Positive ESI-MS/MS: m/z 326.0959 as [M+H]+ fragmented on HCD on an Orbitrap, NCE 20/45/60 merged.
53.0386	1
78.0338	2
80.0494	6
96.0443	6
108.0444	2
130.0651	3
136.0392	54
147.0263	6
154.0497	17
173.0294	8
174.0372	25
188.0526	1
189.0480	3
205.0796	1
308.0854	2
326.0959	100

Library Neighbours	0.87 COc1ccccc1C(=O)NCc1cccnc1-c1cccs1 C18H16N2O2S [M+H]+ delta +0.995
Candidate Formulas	C17H15N3O2S (+0.4 ppm), C10H20F4NO2PS (-0.7 ppm), C7H19ClF2N5O3P (+1.3 ppm), C12H18F2NO5P (-1.4 ppm), C15H17FNO4P (+2.2 ppm); 32 CHNOPSFCl formulas within 5 ppm
Formula	C17H15N3O2S
Smiles	c1ncc(CNC(=O)c2cccnc2OC)cc1-c1ccsc1
